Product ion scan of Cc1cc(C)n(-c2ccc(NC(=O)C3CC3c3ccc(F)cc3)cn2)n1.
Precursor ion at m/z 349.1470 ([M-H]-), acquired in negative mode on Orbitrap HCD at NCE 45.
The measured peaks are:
**intense [>30%]** 133.0454 [C9H6F-], 135.0609 [C9H8F-], 161.0401, 187.0982 [C10H11N4-]
**moderate [5-30%]** 41.9981 [CNO-], 349.1462 [C20H18FN4O-]
